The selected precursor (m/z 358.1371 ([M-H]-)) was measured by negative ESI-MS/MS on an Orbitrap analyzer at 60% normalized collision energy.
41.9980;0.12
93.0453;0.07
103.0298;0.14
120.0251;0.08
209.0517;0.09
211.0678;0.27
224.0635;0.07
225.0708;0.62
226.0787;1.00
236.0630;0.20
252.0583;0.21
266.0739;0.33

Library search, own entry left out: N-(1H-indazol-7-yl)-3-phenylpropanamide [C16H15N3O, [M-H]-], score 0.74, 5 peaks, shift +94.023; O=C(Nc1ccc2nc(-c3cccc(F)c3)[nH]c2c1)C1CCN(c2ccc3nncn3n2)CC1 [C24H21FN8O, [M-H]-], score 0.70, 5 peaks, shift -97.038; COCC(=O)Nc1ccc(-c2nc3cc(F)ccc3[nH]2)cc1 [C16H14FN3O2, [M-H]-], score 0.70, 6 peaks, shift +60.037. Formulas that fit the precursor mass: C11H21ClF3N7O (-1.2 ppm), C22H18FN3O (+2.7 ppm), C11H26N3O8P (-3.8 ppm); 37 CHNOPSFCl formulas within 5 ppm. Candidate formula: C22H18FN3O. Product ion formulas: 266.0739 C15H9FN3O-, 252.0583 C14H7FN3O-, 236.0630 C14H7FN3-, 226.0787 C13H9FN3-, 224.0635 C13H7FN3-, 211.0678 C13H8FN2-, 209.0517 C13H6FN2-, 41.9980 CNO-. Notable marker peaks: 41.9980 = cyanate. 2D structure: O=C(CCc1ccccc1)Nc1c(-c2ccc(F)cc2)nc2ccccn12.
